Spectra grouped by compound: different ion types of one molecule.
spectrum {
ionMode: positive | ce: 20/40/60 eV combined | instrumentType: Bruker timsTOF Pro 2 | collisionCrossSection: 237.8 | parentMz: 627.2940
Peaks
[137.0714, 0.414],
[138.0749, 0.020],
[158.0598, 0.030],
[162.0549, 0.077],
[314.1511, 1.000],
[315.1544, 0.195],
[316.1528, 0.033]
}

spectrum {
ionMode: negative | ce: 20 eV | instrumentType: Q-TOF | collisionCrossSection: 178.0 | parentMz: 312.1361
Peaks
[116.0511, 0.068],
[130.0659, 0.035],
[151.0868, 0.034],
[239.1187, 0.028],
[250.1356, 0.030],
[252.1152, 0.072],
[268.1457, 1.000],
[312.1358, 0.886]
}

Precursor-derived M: 313.1434 from 627.2940 as [2M+H]+; 313.1434 from 312.1361 as [M-H]-.
1. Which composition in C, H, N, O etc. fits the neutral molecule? C17H19N3O3
2. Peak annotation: from the [2M+H]+ precursor, 314.1511 C17H20N3O3+; 162.0549 C9H8NO2+; 158.0598 C10H8NO+; 137.0714 C7H9N2O+
3. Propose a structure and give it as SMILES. Cc1nn(C)c(C)c1C(=O)N1CC(CC(=O)O)c2ccccc21
